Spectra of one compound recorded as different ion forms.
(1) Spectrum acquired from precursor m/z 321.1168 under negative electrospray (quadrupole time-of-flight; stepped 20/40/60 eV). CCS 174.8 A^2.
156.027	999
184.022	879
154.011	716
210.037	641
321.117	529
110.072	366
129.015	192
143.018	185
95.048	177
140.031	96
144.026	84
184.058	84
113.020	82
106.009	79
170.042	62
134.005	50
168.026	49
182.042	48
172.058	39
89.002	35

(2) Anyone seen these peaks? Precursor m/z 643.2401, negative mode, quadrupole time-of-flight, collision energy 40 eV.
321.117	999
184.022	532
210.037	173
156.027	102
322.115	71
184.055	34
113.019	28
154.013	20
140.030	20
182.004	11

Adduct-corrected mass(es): 322.1241 from 321.1168 as [M-H]-; 322.1237 from 643.2401 as [2M-H]-.
Formula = C15H16F2N4O2
Fragments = from the [M-H]- precursor, 210.037 C10H6F2NO2-; 184.022 C8H4F2NO2-; 156.027 C7H4F2NO-; 154.011 C7H2F2NO-; 110.072 C5H8N3-
Smiles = Cc1cc(NC(=O)CN2CCOc3cc(F)c(F)cc32)n(C)n1
Name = 2-(6,7-difluoro-3,4-dihydro-2H-1,4-benzoxazin-4-yl)-N-(1,3-dimethyl-1H-pyrazol-5-yl)acetamide
